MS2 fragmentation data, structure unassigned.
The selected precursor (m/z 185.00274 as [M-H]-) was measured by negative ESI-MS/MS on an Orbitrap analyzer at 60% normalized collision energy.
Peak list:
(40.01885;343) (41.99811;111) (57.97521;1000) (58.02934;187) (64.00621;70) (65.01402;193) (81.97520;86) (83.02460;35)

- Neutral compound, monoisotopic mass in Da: 186.0099
- Identify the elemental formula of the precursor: C6H5N2O3S-
- MS2 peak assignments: 81.97520 C3NS-; 58.02934 C2H4NO-; 41.99811 CNO-; 40.01885 C2H2N-
- Which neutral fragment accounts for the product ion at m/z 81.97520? C3H5NO3
- Which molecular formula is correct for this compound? C6H6N2O3S
- How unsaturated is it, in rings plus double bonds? 5
- Structural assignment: CC(=O)Nc1nc(C(=O)O)cs1
